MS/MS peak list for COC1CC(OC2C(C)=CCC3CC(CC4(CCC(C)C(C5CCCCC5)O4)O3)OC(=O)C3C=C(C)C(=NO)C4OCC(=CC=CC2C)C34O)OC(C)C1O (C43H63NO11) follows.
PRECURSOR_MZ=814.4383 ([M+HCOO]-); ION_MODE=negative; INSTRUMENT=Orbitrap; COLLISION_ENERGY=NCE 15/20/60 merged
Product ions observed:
{(768.431, 1.00) (750.420, 0.19) (570.320, 0.15) (358.144, 0.10) (238.086, 0.57) (226.087, 0.12) (225.091, 0.11) (212.107, 0.10) (210.091, 0.12) (139.112, 0.33) (85.029, 0.98) (57.034, 0.34)}
